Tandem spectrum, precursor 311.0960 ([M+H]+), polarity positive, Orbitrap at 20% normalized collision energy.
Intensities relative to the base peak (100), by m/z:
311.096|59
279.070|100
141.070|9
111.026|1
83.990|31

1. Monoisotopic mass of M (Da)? 310.0888
2. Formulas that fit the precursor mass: C16H14N4OS (-0.4 ppm), C17H20Cl2O (-1.3 ppm), C10H19ClF4N2S (-2.1 ppm); 30 CHNOPSFCl formulas within 5 ppm
3. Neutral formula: C16H14N4OS
4. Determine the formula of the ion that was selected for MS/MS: C16H15N4OS+
5. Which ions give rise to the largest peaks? 279.070 C15H11N4S+; 141.070 C11H9+
6. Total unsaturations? 12
7. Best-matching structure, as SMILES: COCc1nnc2sc(Cc3cccc4ccccc34)nn12
